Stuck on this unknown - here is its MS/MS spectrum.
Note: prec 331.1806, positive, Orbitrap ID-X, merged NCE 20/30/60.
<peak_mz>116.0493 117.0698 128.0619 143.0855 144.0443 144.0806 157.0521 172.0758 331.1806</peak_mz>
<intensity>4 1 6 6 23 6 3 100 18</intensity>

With [M+H-H2O]+ as the ion type, we get M = 331.1806 + 17.0033 = 348.1839.
Tolerance 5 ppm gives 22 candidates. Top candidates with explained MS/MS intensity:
C22H24N2O2 +0.3 ppm, 100%
C14H26ClFN6O -0.5 ppm, 90%
C19H25FN2O3 -3.0 ppm, 100%
Tie-break: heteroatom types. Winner C22H24N2O2 (+0.3 ppm, RDBE 12); runner-up C19H25FN2O3 needs more element kinds.
Assign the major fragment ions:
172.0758 C11H10NO+, loss of C11H13N
144.0806 C10H10N+, loss of C12H13NO
144.0443 C9H6NO+, loss of C13H17N
143.0855 C11H11+, loss of C11H12N2O
128.0619 C10H8+, loss of C12H15N2O
It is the C22H24N2O2 compound drawn as CCn1cc(C(=O)NCC2(C(O)c3ccccc3)CC2)c2ccccc21.
